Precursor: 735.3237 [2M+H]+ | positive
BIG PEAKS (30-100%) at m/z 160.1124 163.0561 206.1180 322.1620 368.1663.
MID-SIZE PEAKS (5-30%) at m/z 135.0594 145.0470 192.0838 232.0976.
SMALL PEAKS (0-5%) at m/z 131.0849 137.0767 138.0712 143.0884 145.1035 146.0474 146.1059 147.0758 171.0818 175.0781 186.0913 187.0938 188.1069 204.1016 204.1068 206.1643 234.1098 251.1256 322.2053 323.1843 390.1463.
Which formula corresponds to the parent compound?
C22H22FNO3
What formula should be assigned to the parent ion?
C44H45F2N2O6+
Please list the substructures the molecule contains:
carboxylic acid, amide, benzene ring, piperidine, aryl fluoride
Can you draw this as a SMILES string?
O=C(C1CC1c1ccc(F)cc1)N1CCC(C(=O)O)(c2ccccc2)CC1
Exam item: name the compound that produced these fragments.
1-[2-(4-fluorophenyl)cyclopropanecarbonyl]-4-phenylpiperidine-4-carboxylic acid
MS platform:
Bruker timsTOF Pro 2
Collision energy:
60 eV
Collision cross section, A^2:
262.9
